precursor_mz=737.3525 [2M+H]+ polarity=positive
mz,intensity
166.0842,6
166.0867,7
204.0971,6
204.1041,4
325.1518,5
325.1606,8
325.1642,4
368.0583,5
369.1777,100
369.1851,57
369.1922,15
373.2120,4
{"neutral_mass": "368.1736", "formula": "C21H24N2O4", "precursor_ion": "C42H49N4O8+", "fragments": "166.0867 C9H12NO2+", "smiles": "CCOc1ccccc1C(=O)NC(C)c1ccc2c(c1)OC(CC)C(=O)N2", "instrument": "Bruker timsTOF Pro 2", "collision_energy": "20 eV", "ccs": "262.4"}
